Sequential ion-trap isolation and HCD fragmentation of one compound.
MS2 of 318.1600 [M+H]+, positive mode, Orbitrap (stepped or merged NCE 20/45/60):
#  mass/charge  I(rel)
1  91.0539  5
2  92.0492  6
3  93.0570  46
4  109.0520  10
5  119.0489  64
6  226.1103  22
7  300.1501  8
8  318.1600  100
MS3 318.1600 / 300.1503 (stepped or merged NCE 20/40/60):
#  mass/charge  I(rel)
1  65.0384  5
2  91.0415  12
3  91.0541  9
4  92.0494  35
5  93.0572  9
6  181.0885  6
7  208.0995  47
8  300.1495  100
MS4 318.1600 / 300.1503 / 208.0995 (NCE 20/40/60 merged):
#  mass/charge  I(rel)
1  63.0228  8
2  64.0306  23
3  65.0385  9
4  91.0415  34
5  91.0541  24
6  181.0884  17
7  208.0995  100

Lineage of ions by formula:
C20H20N3O+, minus H2O gives C20H18N3+, minus C6H6N gives C14H12N2+
formula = C20H19N3O
smiles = Cc1cccc(C(=O)Nc2ccc(NCc3cccnc3)cc2)c1
name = 3-Methyl-N-(4-((pyridin-3-ylmethyl)amino)phenyl)benzamide
